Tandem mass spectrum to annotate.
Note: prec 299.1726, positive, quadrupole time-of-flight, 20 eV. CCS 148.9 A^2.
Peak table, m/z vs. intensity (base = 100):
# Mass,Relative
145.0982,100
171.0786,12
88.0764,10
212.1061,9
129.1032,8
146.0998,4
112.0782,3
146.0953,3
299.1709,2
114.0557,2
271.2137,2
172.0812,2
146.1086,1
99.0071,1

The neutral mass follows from [M+H]+ as 299.1726 - 1.0073 = 298.1653 Da.
Considering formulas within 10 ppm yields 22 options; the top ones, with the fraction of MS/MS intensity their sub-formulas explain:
C10H23FN4O5 +0.3 ppm, 93%
C13H22N4O4 +4.1 ppm, 95%
C11H19FN8O -4.2 ppm, 96%
Parsimony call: C13H22N4O4 (+4.1 ppm, RDBE 5) beats C11H19FN8O, which covers the fragments equally but needs more heteroatom kinds.
Key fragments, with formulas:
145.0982 C6H13N2O2+, loss of C7H10N2O2
129.1032 C6H13N2O+, loss of C7H10N2O3
112.0782 C6H10NO+, loss of C7H13N3O3
88.0764 C4H10NO+, loss of C9H13N3O3
Q: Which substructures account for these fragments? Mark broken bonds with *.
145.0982 *NCC(=O)N1CCOCC1
129.1032 *NC1CCC(=O)NC1C
112.0782 *C1CCC(=O)NC1C
88.0764 *N1CCOCC1
Formula C13H22N4O4 - structure CC1NC(=O)CCC1NC(=O)NCC(=O)N1CCOCC1.
